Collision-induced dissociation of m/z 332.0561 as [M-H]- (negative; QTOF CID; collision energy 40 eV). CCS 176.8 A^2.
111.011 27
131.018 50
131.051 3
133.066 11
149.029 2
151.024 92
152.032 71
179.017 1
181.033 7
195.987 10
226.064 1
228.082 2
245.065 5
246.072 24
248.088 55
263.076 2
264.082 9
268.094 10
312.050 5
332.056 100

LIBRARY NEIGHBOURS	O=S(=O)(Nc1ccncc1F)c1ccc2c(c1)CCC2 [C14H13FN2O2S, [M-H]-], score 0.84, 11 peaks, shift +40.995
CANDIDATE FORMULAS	C17H13F2NO2S (-0.4 ppm), C14H12ClN5O3 (+1.5 ppm), C13H12N5O4P (+2.1 ppm), C17H8FN5O2 (-8.5 ppm); 85 CHNOPSFCl formulas within 10 ppm
FORMULA	C17H13F2NO2S
FRAGMENTS	312.050 C17H11FNO2S-, 195.987 C8H3FNO2S-, 181.033 C9H9O2S-, 152.032 C8H4F2N-, 111.011 C8HN-
NEUTRAL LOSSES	FH (hydrogen fluoride) to 312.050
SMILES	C#Cc1cc(F)c(NS(=O)(=O)c2ccc3c(c2)CCC3)c(F)c1
